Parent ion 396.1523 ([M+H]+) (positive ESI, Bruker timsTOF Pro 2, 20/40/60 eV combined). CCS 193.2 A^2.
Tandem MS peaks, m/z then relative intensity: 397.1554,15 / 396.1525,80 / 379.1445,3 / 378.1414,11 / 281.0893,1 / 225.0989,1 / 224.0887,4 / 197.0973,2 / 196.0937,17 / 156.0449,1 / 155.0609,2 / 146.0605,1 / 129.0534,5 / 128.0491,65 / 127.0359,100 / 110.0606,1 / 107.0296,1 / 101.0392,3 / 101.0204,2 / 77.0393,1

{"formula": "C22H19F2N3O2", "smiles": "O=C(NC1CCCN(Cc2ccc(F)cc2F)C1=O)c1nccc2ccccc12"}
